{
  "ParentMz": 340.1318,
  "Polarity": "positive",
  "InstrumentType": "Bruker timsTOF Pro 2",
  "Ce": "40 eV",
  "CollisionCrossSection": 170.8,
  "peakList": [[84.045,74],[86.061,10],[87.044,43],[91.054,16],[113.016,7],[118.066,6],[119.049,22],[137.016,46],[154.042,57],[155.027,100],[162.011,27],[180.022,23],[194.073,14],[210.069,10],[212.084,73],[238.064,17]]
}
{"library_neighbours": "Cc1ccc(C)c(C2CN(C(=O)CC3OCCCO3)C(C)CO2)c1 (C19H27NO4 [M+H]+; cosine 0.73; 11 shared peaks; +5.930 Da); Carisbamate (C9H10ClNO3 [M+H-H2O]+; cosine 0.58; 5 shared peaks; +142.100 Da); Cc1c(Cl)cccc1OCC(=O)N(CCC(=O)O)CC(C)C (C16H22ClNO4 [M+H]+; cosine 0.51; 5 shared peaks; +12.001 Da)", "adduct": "[M+H]+", "neutral_mass": "339.1237", "formula": "C17H22ClNO4", "smiles": "C1OC(c2ccccc2Cl)CN(C(=O)CC2OCCCO2)C1C"}
